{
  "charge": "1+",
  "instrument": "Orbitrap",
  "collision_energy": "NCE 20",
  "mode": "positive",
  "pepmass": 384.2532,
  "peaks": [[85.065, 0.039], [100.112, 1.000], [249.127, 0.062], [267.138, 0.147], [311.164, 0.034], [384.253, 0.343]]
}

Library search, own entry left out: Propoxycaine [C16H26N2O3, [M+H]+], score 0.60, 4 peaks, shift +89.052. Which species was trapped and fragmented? [M+H]+. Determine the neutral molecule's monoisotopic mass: 383.2460. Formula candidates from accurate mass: C24H33NO3 (-0.3 ppm), C18H34N5O2P (+2.4 ppm), C17H39ClN3O2P (-2.4 ppm), C19H36F3NOS (-2.7 ppm), C17H38FN3OS2 (+4.9 ppm); 16 CHNOPSFCl formulas within 5 ppm. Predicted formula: C24H33NO3. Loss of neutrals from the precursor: C4H11N (diethylamine) to 311.164. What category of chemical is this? Benzenoids / Naphthalenes. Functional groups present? ester, tertiary amine, benzene ring. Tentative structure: CCN(CC)CCOC(=O)C(Cc1cccc2ccccc12)CC1CCCO1.
